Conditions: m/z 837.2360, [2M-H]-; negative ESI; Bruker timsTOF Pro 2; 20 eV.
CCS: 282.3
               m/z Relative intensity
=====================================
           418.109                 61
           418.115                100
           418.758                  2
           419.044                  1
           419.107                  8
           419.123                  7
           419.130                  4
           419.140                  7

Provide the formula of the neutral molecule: C19H16F3N5O3. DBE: 13.
